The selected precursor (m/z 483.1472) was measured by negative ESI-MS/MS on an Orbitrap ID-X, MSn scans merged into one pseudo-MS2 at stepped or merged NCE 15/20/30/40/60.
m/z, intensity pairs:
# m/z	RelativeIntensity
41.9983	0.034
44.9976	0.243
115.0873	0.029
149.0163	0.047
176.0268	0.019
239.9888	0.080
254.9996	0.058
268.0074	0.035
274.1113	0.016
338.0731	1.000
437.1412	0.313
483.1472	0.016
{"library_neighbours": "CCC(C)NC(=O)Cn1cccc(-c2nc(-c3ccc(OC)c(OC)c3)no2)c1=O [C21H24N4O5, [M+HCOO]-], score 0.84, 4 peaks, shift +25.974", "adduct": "[M+HCOO]-", "formula": "C20H27ClN4O3S", "fragments": "437.1412 C20H26ClN4O3S-, 338.0731 C15H17ClN3O2S-, 239.9888 C10H7ClNO2S-", "neutral_losses": "CH2O2 (formic acid from the adduct) to 437.1412", "smiles": "CC1=C(c2ccc(Cl)cc2)S(=O)(=O)N=C1N1CCC(NC(=O)NC(C)(C)C)CC1", "name": "1-{1-[5-(4-CHLOROPHENYL)-4-METHYL-1,1-DIOXIDO-3-ISOTHIAZOLYL]-4-PIPERIDINYL}-3-(2-METHYL-2-PROPANYL)UREA"}
